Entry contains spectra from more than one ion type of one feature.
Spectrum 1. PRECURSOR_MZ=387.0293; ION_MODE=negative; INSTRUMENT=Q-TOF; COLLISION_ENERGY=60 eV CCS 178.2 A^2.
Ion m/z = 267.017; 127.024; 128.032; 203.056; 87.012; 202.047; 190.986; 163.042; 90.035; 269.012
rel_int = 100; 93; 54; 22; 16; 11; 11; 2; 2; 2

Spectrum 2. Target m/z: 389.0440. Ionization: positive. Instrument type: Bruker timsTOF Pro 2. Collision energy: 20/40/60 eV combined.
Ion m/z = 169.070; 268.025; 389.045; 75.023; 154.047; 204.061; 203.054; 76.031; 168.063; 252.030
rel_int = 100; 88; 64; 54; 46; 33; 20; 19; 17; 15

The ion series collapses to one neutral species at 388.0366 from 387.0293 as [M-H]-; 388.0367 from 389.0440 as [M+H]+.
1. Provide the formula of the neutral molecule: C15H14F2N2O4S2
2. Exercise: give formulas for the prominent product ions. from the [M-H]- precursor, 128.032 C6H4F2N-, 87.012 C6HN-
3. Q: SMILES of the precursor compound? O=S(=O)(Nc1cc(F)cc(F)c1)c1ccc(S(=O)(=O)NC2CC2)cc1
